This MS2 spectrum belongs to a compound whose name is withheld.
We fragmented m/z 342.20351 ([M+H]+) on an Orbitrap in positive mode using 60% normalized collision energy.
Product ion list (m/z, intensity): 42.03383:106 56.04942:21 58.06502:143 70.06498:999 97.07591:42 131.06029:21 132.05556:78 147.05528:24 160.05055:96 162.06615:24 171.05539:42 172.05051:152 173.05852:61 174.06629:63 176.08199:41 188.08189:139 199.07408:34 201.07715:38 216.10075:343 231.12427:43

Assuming [M+H]+, subtracting the adduct gives 342.20351 - 1.0073 = 341.1962 Da for the neutral.
Accurate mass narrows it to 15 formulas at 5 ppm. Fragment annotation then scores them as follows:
C17H23N7O -0.5 ppm, 100%
C14H24FN7O2 -3.9 ppm, 77%
C16H27F4NO2 -4.6 ppm, 89%
m/z 132.05556 -> C7H6N3+ (from C17H23N7O); no match within C16H27F4NO2.
Formula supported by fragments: C17H23N7O, -0.5 ppm, RDBE 10.
Major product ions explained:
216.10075 C11H12N4O+, loss of C6H12N3
188.08189 C10H10N3O+, loss of C7H14N4
172.05051 C9H6N3O+, loss of C8H18N4
160.05055 C8H6N3O+, loss of C9H18N4
70.06498 C4H8N+, loss of C13H16N6O
58.06502 C3H8N+, loss of C14H16N6O
42.03383 C2H4N+, loss of C15H20N6O
Interpreted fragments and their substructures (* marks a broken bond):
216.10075 *N1CCN(c2cccc3[nH]c(=O)[nH]c23)CC1
We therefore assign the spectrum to CC(C)c1n[nH]c(CN2CCN(c3cccc4[nH]c(=O)[nH]c34)CC2)n1, a compound of formula C17H23N7O.
